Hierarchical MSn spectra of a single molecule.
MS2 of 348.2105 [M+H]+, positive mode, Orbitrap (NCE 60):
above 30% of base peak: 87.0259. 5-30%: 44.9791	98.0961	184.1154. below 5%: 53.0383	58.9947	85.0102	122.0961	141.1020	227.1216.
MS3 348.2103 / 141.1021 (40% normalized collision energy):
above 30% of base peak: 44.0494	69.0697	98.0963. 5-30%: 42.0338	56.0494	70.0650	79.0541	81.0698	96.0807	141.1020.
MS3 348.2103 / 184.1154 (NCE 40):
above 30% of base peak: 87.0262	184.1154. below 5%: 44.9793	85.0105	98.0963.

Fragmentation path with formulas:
C19H30N3OS+, minus C12H17NS gives C7H13N2O+
C19H30N3OS+, minus C9H12N2O gives C10H18NS+
- Predicted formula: C19H29N3OS
- Translate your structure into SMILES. Cc1ccc(NC(=O)NCC2CCN(C3CCSC3)CC2)cc1C
